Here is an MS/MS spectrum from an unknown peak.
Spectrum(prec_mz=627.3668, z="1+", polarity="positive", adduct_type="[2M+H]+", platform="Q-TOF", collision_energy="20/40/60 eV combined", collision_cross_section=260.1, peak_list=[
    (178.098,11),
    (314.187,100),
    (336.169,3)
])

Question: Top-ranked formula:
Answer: C18H23N3O2
Question: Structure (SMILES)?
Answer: Cn1c(=O)n(C)c2cc(NC(=O)CC3CC4CCC3C4)ccc21
Question: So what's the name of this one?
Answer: 2-{bicyclo[2.2.1]heptan-2-yl}-N-(1,3-dimethyl-2-oxo-2,3-dihydro-1H-1,3-benzodiazol-5-yl)acetamide
